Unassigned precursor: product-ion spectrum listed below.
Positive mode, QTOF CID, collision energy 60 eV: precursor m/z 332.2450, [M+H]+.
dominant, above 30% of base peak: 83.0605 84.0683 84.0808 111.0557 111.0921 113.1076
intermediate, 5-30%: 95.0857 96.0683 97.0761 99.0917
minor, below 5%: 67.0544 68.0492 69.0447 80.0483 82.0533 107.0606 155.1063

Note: [M+H]+ assumed; M = 332.2450 - 1.0073 = 331.2377 Da.
Against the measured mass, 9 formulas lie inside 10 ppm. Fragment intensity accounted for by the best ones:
C18H29N5O +1.5 ppm, 100%
C15H30FN5O2 -1.9 ppm, 99%
C16H34N3O2P -3.4 ppm, 99%
C17H34ClN3O -4.0 ppm, 92%
C15H33N5OS -8.6 ppm, 99%
Rather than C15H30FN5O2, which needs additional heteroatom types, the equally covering C18H29N5O is selected (+1.5 ppm, RDBE 7).
Here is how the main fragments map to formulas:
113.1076 C6H13N2+, loss of C12H17N3O
111.0921 C6H11N2+, loss of C12H19N3O
84.0808 C5H10N+, loss of C13H20N4O
84.0683 C4H8N2+, loss of C14H22N3O
83.0605 C4H7N2+, loss of C14H23N3O
It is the C18H29N5O compound drawn as C1C=C(CCNC(=O)N2CCN(CC)C(c3nccn3C)C2)CC1.
